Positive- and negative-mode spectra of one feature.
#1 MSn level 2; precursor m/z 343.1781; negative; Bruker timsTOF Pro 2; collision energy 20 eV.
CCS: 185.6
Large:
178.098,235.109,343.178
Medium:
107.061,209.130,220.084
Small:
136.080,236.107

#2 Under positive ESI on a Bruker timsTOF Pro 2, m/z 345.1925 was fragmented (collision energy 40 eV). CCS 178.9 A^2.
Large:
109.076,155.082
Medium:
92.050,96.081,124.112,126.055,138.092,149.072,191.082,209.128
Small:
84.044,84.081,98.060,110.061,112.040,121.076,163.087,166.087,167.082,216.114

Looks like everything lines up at 344.1854 from 343.1781 as [M-H]-, 344.1852 from 345.1925 as [M+H]+ neutral.
Identify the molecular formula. C18H24N4O3. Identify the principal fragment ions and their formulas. from the [M+H]+ precursor, 209.128 C11H17N2O2+, 155.082 C7H11N2O2+, 149.072 C8H9N2O+, 109.076 C6H9N2+, 96.081 C6H10N+. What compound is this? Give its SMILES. Cc1ccnc(NC(=O)CN(C)C(=O)C2CC(=O)N(CC3CC3)C2)c1.
